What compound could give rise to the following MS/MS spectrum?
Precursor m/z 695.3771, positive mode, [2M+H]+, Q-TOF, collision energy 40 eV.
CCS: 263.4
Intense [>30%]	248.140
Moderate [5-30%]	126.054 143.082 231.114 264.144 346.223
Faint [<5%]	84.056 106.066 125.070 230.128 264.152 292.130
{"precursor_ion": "C36H51N6O8+", "formula": "C18H25N3O4", "rdbe": "8", "smiles": "CC(C)(C)OC(=O)NCCNC(=O)C1CC(=O)N(c2ccccc2)C1", "name": "tert-butyl N-{2-[(5-oxo-1-phenylpyrrolidin-3-yl)formamido]ethyl}carbamate"}
